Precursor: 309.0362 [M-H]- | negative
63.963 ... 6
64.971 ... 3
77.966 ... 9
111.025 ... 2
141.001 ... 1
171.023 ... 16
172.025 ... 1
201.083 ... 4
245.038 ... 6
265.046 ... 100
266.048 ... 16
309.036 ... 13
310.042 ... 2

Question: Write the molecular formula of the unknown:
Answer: C13H11FN2O4S
Question: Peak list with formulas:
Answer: 265.046 C12H10FN2O2S-; 245.038 C12H9N2O2S-; 171.023 C6H7N2O2S-; 77.966 NO2S-; 64.971 HO2S-; 63.963 O2S-
Question: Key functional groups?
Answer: carboxylic acid; sulfonamide; benzene ring; pyridine; aryl fluoride
Question: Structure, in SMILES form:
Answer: O=C(O)c1ccc(F)c(S(=O)(=O)NCc2ccccn2)c1
Question: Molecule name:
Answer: 4-fluoro-3-{[(pyridin-2-yl)methyl]sulfamoyl}benzoic acid
Question: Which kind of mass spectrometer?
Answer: Bruker timsTOF Pro 2
Question: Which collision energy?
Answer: stepped 20/40/60 eV
Question: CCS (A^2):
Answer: 159.7
